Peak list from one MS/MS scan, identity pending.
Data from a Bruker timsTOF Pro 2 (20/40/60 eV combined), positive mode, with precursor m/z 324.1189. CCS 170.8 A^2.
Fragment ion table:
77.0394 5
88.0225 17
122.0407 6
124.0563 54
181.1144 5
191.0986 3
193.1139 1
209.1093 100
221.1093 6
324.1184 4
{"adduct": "[M+H]+", "neutral_mass": "323.1104", "formula": "C15H18FN3O2S", "rdbe": "8", "groups": "amide; lactam; secondary amine; thioether; benzene ring; aryl fluoride", "smiles": "CN(C(=O)C1CSCN1)C1CCN(c2ccccc2F)C1=O", "name": "N-[1-(2-fluorophenyl)-2-oxopyrrolidin-3-yl]-N-methyl-1,3-thiazolidine-4-carboxamide"}
